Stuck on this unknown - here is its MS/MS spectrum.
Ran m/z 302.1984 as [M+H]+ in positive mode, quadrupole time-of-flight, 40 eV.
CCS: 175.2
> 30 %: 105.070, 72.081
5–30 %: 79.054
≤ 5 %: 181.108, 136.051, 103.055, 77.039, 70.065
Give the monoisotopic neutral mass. 301.1903. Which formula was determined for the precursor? C16H24N5O+. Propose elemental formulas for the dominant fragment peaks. 105.070 C8H9+, 103.055 C8H7+, 79.054 C6H7+, 77.039 C6H5+, 72.081 C4H10N+, 70.065 C4H8N+. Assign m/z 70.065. C4H8N+. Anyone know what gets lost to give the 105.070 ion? C8H15N5O. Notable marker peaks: 77.039 = phenyl. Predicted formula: C16H23N5O. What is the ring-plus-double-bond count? 8. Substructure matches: tertiary amine; urea; benzene ring; pyrazole. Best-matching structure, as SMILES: CN(C)CCn1ccc(NC(=O)NCc2cccc(C)c2)n1.
